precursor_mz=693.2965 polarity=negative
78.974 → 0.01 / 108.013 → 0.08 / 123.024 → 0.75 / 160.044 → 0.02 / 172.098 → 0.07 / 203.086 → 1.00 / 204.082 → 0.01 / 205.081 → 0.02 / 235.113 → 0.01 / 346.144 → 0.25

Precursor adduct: [2M-H]-. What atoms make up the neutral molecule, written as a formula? C14H25N3O5S. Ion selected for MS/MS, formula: C28H49N6O10S2-. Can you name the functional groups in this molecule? carboxylic acid, methoxy, nitrile, sulfonamide, piperidine. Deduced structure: CCN(CC(C)C#N)S(=O)(=O)N1CCC(COC)(C(=O)O)CC1. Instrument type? Bruker timsTOF Pro 2. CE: 60 eV. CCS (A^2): 249.1.
